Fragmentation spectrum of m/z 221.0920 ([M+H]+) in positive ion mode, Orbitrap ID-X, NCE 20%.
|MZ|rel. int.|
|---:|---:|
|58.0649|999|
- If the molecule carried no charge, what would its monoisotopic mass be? 220.0848
- What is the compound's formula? C11H12N2O3
- Assign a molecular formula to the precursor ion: C11H13N2O3+
- Precursor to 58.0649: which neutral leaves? C8H5NO3
- Top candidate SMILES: O=C(Nc1ccc(C(=O)O)cc1)NC1CC1
